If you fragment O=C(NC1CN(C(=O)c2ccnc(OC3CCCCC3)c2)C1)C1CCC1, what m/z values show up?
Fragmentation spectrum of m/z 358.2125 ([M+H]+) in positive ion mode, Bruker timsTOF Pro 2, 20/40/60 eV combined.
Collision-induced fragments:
strong (>30%): 276.1358 [C14H18N3O3+]
medium (5-30%): 122.0243 [C6H4NO2+] 195.0774 139.0508 [C6H7N2O2+] 94.0292 [C5H4NO+]
weak (<5%): 194.0931 [C9H12N3O2+] 177.0664 [C9H9N2O2+] 156.1025 111.0560 [C5H7N2O+] 151.0507 [C7H7N2O2+] 138.0922 [C8H12NO+]
Ion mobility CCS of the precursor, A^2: 191.2
